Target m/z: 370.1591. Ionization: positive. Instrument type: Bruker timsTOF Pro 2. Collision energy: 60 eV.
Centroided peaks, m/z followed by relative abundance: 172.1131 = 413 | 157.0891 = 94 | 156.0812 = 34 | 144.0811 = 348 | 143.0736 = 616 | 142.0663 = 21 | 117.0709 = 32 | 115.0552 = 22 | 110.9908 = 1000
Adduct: [M+H]+
Formula: C20H23N3O2S
Groups: amide, benzene ring, indole, thiophene
Smiles: CCc1cccc2c(CCNC(=O)C(C)NC(=O)c3cccs3)c[nH]c12
